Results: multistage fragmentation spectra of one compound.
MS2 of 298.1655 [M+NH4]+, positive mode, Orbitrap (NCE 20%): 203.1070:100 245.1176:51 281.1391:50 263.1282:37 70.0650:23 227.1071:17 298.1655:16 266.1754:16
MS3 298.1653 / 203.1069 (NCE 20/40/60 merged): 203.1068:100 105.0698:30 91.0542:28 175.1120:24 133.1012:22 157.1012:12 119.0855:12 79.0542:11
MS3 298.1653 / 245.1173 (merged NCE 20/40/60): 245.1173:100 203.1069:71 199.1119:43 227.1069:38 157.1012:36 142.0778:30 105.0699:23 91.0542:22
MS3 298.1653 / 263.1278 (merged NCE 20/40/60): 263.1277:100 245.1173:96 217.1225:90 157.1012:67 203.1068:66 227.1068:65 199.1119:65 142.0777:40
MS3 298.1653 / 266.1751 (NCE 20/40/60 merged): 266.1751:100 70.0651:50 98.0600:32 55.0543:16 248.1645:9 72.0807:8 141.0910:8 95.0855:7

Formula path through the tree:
C15H24NO5+, minus C2H9NO3 gives C13H15O2+
C15H24NO5+, minus H7NO2 gives C15H17O3+
C15H24NO5+, minus H5NO gives C15H19O4+
C15H24NO5+, minus O2 gives C15H24NO3+
1. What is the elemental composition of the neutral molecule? C15H20O5
2. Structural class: Terpene lactones
3. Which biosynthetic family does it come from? Terpenoids; Sesquiterpenoids; Guaiane sesquiterpenoids
4. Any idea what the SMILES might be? C=C1C(=O)OC2C1CCC(C)C1(CCC(=O)O1)C2(C)O
